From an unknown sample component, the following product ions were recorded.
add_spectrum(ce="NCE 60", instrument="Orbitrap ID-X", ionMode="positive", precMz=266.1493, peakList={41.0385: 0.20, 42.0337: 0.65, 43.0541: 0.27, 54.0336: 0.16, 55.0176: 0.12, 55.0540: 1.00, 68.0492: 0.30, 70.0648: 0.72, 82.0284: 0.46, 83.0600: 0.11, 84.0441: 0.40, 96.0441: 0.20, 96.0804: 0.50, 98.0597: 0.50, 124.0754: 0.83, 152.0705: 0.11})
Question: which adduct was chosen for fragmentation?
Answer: [M+H]+
Question: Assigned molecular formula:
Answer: C13H19N3O3
Question: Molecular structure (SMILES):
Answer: C1C(C(N)=O)CCN1C(=O)c1oc(C(C)C)nc1C
